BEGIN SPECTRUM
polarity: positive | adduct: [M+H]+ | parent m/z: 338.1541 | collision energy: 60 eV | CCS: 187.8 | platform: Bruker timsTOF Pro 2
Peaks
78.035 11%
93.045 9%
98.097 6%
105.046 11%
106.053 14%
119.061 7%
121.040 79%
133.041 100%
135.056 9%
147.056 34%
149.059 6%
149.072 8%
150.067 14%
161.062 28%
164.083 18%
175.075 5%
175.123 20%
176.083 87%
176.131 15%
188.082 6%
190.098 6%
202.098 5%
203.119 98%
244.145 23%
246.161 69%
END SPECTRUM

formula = C16H23N3O3S
smiles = O=C(NC1CCS(=O)(=O)C1)c1ccc(N2CCCCCC2)nc1
name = 6-(azepan-1-yl)-N-(1,1-dioxo-1lambda6-thiolan-3-yl)pyridine-3-carboxamide
